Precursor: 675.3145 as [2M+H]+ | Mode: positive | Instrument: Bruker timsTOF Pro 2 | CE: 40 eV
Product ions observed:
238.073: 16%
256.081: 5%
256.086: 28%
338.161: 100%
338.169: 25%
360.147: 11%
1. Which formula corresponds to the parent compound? C18H19N5O2
2. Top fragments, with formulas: 338.161 C18H20N5O2+; 256.081 C12H10N5O2+; 238.073 C12H8N5O+
3. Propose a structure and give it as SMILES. O=C(Nc1ccc(OC2CCCCC2)cc1)c1nc2ncccn2n1
